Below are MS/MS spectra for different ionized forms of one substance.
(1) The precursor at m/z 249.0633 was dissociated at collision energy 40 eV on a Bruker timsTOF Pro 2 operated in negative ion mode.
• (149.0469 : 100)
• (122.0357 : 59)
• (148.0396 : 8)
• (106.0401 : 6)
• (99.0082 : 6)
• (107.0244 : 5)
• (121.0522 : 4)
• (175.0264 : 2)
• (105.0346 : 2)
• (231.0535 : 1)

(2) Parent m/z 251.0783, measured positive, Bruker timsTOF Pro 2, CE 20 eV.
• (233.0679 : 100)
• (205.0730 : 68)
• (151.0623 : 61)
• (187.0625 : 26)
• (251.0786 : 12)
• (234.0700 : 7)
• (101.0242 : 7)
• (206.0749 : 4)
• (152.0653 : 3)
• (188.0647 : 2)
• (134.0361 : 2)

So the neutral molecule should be 250.0706 from 249.0633 as [M-H]-; 250.0710 from 251.0783 as [M+H]+.
{"formula": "C10H10N4O4", "fragments": "from the [M+H]+ precursor, 233.0679 C10H9N4O3+; 205.0730 C9H9N4O2+; 187.0625 C9H7N4O+; 151.0623 C6H7N4O+; 101.0242 C4H5O3+", "smiles": "O=C(O)CCC(=O)Nc1ccc2[nH]c(=O)[nH]c2n1"}
